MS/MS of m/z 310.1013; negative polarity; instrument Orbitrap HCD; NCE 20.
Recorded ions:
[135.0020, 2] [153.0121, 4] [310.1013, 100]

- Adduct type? [M-H]-
- Provide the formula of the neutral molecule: C17H17N3OS
- Ion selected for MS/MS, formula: C17H16N3OS-
- Enter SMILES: CCC(C)c1ccccc1NC(=O)c1ccc2nsnc2c1
- State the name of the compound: N-[2-(butan-2-yl)phenyl]-2,1,3-benzothiadiazole-5-carboxamide
